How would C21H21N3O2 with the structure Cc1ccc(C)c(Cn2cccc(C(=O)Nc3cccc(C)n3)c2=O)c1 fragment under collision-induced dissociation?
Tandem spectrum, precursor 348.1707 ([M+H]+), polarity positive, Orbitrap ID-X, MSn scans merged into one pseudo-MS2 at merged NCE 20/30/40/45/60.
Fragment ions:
strong (>30%): 65.0385 91.0541 [C7H7+] 119.0853 [C9H11+] 348.1705 [C21H22N3O2+]
medium (5-30%): 51.0229 63.0228 [C5H3+] 77.0384 [C6H5+] 78.0463 95.0490 103.0541 [C8H7+] 104.0619 [C8H8+] 240.1019 [C15H14NO2+]
weak (<5%): 41.0386 52.0307 53.0385 79.0541 105.0446 [C6H5N2+] 115.0541 117.0697 [C9H9+]
